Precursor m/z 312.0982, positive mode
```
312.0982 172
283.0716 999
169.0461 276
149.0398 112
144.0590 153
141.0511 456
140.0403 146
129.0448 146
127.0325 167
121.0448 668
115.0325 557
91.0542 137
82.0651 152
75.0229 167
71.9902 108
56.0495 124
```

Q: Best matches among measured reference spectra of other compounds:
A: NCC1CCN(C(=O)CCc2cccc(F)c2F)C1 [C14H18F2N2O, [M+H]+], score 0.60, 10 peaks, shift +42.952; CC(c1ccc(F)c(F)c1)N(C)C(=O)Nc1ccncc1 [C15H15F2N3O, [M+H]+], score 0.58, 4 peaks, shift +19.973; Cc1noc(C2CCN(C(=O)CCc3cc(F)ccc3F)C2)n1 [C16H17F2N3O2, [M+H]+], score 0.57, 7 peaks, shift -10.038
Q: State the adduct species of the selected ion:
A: [M+H]+
Q: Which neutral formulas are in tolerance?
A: C9H19ClN5O3P (-1.5 ppm), C14H15F2N3OS (+1.7 ppm), C12H17F3NO3P (+3.6 ppm), C13H20ClF2NOS (-4.2 ppm), C14H18NO5P (-4.3 ppm); 24 CHNOPSFCl formulas within 5 ppm
Q: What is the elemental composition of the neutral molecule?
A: C14H15F2N3OS
Q: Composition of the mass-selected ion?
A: C14H16F2N3OS+
Q: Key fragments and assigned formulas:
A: 283.0716 C13H13F2N2OS+, 169.0461 C9H7F2O+, 141.0511 C8H7F2+, 121.0448 C8H6F+, 115.0325 C4H7N2S+
Q: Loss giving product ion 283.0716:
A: CH3N
Q: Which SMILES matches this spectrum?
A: NCCc1c[nH]c(=S)n1C1COc2c(F)cc(F)cc2C1
Q: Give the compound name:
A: Etamicastat
Q: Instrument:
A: Orbitrap ID-X, MSn scans merged into one pseudo-MS2
Q: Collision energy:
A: merged NCE 20/30/40/60
